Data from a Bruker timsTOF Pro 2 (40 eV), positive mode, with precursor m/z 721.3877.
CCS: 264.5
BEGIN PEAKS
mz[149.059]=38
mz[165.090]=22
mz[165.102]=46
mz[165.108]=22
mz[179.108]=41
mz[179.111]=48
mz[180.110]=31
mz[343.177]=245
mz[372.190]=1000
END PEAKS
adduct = [2M+Na]+
formula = C18H27N3O4
fragments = 372.190 C18H27N3NaO4+, 165.102 C9H13N2O+, 149.059 C9H9O2+
groups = ester; amide; methoxy
smiles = CCCc1c(C(=O)N2CCCN(C(C)=O)CC2)[nH]c(C)c1C(=O)OC
